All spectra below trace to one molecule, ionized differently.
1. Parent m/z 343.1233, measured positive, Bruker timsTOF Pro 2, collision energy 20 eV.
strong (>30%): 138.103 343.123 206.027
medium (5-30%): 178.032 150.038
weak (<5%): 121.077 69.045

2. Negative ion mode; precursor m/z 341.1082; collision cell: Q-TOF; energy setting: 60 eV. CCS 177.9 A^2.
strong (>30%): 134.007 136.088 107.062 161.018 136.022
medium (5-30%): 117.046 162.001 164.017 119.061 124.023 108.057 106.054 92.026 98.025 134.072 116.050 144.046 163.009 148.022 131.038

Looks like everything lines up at 342.1160 from 343.1233 as [M+H]+, 342.1155 from 341.1082 as [M-H]- neutral.
FORMULA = C17H18N4O2S
FRAGMENTS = from the [M-H]- precursor, 161.018 C8H5N2S-; 136.088 C7H10N3-; 136.022 C7H6NS-; 134.007 C7H4NS-; 107.062 C6H7N2-
SMILES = O=C1CSc2ccccc2N1CC(=O)N1CCCC1c1ncc[nH]1
